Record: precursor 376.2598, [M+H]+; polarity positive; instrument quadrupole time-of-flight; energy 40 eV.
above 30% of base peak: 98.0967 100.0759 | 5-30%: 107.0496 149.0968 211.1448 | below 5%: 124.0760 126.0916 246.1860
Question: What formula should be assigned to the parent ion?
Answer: C21H34N3O3+
Question: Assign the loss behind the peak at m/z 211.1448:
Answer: C10H15NO
Question: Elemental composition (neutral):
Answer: C21H33N3O3
Question: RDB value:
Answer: 7
Question: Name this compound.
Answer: 4-[(morpholin-4-yl)methyl]-N-{[3-(propan-2-yloxy)phenyl]methyl}piperidine-1-carboxamide
Question: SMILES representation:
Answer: CC(C)Oc1cccc(CNC(=O)N2CCC(CN3CCOCC3)CC2)c1
